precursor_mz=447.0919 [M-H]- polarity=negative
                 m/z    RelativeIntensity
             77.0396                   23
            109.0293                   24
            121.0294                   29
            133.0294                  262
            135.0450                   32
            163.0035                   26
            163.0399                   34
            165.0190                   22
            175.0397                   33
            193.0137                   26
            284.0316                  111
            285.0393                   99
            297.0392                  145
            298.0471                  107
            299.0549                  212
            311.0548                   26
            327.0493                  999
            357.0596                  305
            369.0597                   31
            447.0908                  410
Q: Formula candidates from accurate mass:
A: C10H21F5N6O4S2 (+1.3 ppm), C14H25FN2O9S2 (+1.4 ppm), C21H20O11 (-3.1 ppm); 175 CHNOPSFCl formulas within 5 ppm
Q: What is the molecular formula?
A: C21H20O11
Q: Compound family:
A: Flavonoid glycosides
Q: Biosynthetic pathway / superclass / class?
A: Shikimates and Phenylpropanoids > Flavonoids
Q: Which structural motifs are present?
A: phenol, alcohol, benzene ring
Q: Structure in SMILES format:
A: O=c1cc(-c2ccc(O)c(O)c2)oc2c(C3OC(CO)C(O)C(O)C3O)c(O)cc(O)c12
Q: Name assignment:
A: Orientin
Q: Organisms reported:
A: Passiflora incarnata, Vitex polygama, among others
Q: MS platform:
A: Orbitrap ID-X, MSn scans merged into one pseudo-MS2
Q: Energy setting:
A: merged NCE 20/30/40/60
